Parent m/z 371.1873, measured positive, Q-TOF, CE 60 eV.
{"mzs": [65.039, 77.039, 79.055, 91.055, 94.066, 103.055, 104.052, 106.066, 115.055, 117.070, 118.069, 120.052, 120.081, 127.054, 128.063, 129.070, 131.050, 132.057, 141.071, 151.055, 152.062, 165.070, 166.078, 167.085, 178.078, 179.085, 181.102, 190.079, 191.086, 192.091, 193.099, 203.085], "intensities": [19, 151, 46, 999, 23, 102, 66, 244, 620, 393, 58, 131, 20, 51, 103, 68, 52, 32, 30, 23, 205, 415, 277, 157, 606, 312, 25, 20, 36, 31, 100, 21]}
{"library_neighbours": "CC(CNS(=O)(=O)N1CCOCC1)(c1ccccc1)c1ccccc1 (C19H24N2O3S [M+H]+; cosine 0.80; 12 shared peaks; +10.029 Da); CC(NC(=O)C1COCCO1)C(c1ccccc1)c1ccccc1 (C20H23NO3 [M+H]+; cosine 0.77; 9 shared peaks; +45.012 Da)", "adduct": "[M+H]+", "candidate_formulas": "C12H24F6N4O2 (-0.9 ppm), C23H22N4O (+1.8 ppm), C12H25ClF2N8O (-2.1 ppm), C13H28F2N6S2 (+4.1 ppm), C12H30N6O3S2 (-5.6 ppm); 61 CHNOPSFCl formulas within 10 ppm", "formula": "C23H22N4O", "fragments": "165.070 C13H9+, 115.055 C9H7+, 91.055 C7H7+", "smiles": "O=C(Cn1nnc2ccccc21)NCCC(c1ccccc1)c1ccccc1"}
